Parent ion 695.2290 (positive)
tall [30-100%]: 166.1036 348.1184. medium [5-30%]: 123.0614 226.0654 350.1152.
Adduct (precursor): [2M+H]+. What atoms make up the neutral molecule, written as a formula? C17H18FN3O2S. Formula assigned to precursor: C34H37F2N6O4S2+. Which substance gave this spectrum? 3-({[2-(4-fluorophenyl)ethyl](methyl)amino}methyl)-2H-1lambda6,2,4-benzothiadiazine-1,1-dione. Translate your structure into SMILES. c1cc(F)ccc1CCN(C)CC1=Nc2ccccc2S(=O)(=O)N1. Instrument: Bruker timsTOF Pro 2. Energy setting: stepped 20/40/60 eV. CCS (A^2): 248.9.
